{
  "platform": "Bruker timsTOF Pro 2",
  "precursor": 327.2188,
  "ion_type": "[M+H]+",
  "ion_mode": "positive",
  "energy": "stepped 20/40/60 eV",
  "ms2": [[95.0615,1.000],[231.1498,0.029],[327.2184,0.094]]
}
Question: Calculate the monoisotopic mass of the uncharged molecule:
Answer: 326.2107
Question: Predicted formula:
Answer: C19H26N4O
Question: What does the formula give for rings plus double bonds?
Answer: 9
Question: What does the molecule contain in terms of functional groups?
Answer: amide; tertiary amine; benzene ring; pyrazole
Question: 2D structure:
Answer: Cn1cc(CN2CCCN(C(=O)CCc3ccccc3)CC2)cn1
